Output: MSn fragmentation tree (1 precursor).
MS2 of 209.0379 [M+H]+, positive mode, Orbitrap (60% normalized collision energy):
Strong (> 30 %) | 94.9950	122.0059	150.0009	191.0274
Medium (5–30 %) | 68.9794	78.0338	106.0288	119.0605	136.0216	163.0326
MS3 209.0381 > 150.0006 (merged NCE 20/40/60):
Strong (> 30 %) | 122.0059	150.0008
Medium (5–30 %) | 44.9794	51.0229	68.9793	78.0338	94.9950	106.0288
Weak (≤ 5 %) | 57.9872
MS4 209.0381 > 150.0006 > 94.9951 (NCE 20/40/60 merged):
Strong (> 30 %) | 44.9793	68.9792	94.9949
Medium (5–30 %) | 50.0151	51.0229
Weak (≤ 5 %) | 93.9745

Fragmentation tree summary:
C9H9N2O2S+ -(C2H5NO)-> C7H4NOS+ -(C2HNO)-> C5H3S+
{"formula": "C9H8N2O2S", "smiles": "n1c(-c2c[nH]cc2C(=O)O)csc1C"}
